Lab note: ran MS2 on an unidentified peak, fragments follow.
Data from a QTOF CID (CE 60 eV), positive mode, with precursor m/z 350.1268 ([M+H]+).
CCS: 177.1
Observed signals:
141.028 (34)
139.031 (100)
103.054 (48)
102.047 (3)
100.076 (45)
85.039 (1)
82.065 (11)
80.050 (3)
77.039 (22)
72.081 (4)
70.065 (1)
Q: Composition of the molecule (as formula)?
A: C17H20ClN3O3
Q: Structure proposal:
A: Cc1noc(C2C(C)OCCN2C(=O)Cc2cccc(C)c2Cl)n1
